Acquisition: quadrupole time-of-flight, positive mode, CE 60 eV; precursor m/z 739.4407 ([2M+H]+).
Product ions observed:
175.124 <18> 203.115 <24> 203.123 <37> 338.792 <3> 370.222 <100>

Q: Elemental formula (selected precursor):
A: C40H55N10O4+
Q: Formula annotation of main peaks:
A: 175.124 C11H15N2+
Q: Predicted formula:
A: C20H27N5O2
Q: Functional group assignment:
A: amide; pyridine; piperidine
Q: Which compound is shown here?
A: 5-methyl-2-{4-[4-(3-methyl-1,2,4-oxadiazol-5-yl)piperidine-1-carbonyl]piperidin-1-yl}pyridine
Q: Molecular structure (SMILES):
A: Cc1ccc(N2CCC(C(=O)N3CCC(c4nc(C)no4)CC3)CC2)nc1
